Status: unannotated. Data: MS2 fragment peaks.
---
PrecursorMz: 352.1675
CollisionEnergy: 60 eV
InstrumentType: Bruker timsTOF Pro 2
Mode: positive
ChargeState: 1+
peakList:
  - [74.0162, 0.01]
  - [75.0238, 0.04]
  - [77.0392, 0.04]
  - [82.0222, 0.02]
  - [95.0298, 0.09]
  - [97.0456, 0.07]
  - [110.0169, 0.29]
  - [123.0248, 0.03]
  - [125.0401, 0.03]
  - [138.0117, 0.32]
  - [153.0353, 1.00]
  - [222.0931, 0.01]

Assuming [M+H]+, what neutral mass results? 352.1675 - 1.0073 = 351.1602 Da.
formula_candidates=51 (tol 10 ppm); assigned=C17H22FN3O4; error=+2.2 ppm; rdbe=8
Annotated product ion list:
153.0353 C8H6FO2+, loss of C9H17N3O2
125.0401 C7H6FO+, loss of C10H17N3O3
123.0248 C7H4FO+, loss of C10H19N3O3
97.0456 C6H6F+, loss of C11H17N3O4
95.0298 C6H4F+, loss of C11H19N3O4
Solution: 3-[4-(2-fluoro-6-methoxybenzoyl)piperazin-1-yl]oxolane-3-carboxamide (C17H22FN3O4), SMILES COc1cccc(F)c1C(=O)N1CCN(C2(C(N)=O)CCOC2)CC1.
Note: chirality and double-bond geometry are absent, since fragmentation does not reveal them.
